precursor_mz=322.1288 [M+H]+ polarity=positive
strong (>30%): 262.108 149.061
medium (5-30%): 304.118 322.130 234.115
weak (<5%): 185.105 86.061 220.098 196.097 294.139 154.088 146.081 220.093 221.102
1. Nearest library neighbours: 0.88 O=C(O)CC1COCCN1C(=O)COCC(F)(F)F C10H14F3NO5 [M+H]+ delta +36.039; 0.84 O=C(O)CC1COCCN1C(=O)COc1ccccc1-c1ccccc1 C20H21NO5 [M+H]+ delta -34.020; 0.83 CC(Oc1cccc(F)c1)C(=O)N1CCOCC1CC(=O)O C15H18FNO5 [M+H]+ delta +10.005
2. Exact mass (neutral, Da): 321.1212
3. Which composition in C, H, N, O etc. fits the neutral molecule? C16H19NO6
4. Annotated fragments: 304.118 C16H18NO5+; 262.108 C14H16NO4+; 149.061 C9H9O2+
5. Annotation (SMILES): O=C(O)CC1COCCN1C(=O)C1Oc2ccccc2OC1C
6. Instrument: Bruker timsTOF Pro 2
7. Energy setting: 20 eV
8. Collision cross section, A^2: 168.8
